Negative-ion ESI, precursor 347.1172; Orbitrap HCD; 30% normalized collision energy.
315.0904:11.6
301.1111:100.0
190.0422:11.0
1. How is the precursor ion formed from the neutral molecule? [M+HCOO]-
2. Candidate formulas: C12H16F2N4O3 (-0.2 ppm), C9H21Cl2FN6 (+0.4 ppm), C10H18F4N4S (+0.6 ppm), C17H19ClN2O (+1.3 ppm), C11H23FO6S (-3.1 ppm); 21 CHNOPSFCl formulas within 5 ppm
3. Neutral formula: C17H19ClN2O
4. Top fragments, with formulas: 301.1111 C17H18ClN2O-, 190.0422 C11H9ClN-
5. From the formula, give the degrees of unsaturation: 9
6. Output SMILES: Clc1ccc(-c2cc(C(=O)NC3CCCC3)c(C)[nH]2)cc1
7. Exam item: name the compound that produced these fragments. 5-(4-chlorophenyl)-N-cyclopentyl-2-methyl-1H-pyrrole-3-carboxamide
